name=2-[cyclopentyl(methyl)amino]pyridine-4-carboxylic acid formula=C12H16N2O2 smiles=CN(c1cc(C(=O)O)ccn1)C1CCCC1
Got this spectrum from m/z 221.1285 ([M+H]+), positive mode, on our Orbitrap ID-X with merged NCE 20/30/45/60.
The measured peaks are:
large [> 30 %]: 153.066 221.128. medium [5–30 %]: 69.070 80.049 138.042. small [≤ 5 %]: 41.038 55.054 66.034 68.049 94.052 107.060 109.076 151.050.
